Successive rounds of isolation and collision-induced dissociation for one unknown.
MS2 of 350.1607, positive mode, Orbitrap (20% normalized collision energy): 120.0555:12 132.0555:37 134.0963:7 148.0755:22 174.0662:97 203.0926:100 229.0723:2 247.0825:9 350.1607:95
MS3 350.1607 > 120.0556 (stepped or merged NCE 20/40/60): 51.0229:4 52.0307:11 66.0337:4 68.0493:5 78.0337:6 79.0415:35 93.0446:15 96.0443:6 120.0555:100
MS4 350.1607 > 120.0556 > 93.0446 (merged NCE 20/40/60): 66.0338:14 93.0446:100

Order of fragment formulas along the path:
C19H20N5O2+ -(C13H14N2O2)-> C6H6N3+ -(CHN)-> C5H5N2+
Name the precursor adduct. [M+H]+
From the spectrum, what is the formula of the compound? C19H19N5O2
Output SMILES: Cc1ccc(NC(=O)N2CC(c3nc(-c4cccnc4)no3)C2)cc1C
